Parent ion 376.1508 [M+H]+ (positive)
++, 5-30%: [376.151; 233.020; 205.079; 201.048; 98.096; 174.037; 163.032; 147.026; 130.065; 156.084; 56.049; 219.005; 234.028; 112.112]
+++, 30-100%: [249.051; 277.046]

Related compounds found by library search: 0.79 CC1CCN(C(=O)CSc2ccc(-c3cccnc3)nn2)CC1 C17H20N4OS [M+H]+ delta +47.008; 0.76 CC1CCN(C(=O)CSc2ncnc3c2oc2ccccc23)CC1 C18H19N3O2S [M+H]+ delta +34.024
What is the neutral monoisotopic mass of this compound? 375.1439
Q: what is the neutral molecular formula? C19H25N3OS2
Annotated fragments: 277.046 C13H13N2OS2+, 249.051 C12H13N2S2+, 233.020 C11H9N2S2+, 205.079 C11H13N2S+, 201.048 C11H9N2S+
From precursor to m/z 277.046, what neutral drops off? C6H13N
Resolved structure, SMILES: CC1CCN(C(=O)CSc2ncnc3sc4c(c23)CCC(C)C4)CC1
Instrument: Orbitrap ID-X, MSn scans merged into one pseudo-MS2
CE: merged NCE 20/40/45/60
